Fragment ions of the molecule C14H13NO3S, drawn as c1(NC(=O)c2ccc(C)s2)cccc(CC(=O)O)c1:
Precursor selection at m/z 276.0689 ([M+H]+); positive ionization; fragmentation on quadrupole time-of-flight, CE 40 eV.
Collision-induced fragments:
77.0387 <0.05> C6H5+, 97.0110 <0.05> C5H5S+, 104.0498 <0.07> C7H6N+, 125.0062 <0.78> C6H5OS+, 132.0450 <1.00> C8H6NO+, 168.0812 <0.05>, 197.0830 <0.05>
Collision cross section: 160.3
